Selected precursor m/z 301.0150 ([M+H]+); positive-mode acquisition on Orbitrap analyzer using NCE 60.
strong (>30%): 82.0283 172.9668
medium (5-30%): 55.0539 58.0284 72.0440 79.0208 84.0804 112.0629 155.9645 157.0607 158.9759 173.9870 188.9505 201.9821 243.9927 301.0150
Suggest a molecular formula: C12H10Cl2N2O3
Structural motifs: benzene ring; pyrimidine; aryl chloride
Molecular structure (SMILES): Cn1c(=O)cc(Oc2cccc(Cl)c2Cl)n(C)c1=O
What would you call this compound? 6-(2,3-dichlorophenoxy)-1,3-dimethyl-2,4(1H,3H)-pyrimidinedione
